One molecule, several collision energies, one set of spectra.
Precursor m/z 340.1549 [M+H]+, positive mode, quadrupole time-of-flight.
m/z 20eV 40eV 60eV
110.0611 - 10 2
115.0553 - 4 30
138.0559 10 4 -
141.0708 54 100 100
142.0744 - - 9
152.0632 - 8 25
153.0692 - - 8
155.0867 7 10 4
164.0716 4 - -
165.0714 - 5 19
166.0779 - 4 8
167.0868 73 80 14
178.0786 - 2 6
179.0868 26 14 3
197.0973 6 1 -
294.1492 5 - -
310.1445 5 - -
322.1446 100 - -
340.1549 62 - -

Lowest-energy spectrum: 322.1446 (C20H20NO3+) on top. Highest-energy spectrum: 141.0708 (C11H9+) on top.
fragments	322.1446 C20H20NO3+; 179.0868 C14H11+; 167.0868 C13H11+; 165.0714 C13H9+; 155.0867 C12H11+; 152.0632 C12H8+; 141.0708 C11H9+; 138.0559 C7H8NO2+
formula	C20H21NO4
smiles	c1cccc2c(COC3CN(C(=O)C4CC(C(=O)O)C4)C3)cccc12
